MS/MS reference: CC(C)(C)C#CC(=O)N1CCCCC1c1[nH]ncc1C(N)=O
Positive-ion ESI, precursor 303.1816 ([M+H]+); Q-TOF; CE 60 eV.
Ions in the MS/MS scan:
| m/z | rel. int. |
|---|---|
| 65.0387 | 3 |
| 66.0464 | 4 |
| 77.0388 | 48 |
| 79.0544 | 100 |
| 80.0493 | 3 |
| 81.0700 | 36 |
| 89.0388 | 3 |
| 105.0452 | 4 |
| 106.0655 | 10 |
| 109.0653 | 2 |
| 116.0498 | 5 |
| 118.0531 | 3 |
| 131.0616 | 2 |
| 132.0553 | 2 |
| 133.0769 | 8 |
| 202.0979 | 3 |
Collision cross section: 178.5
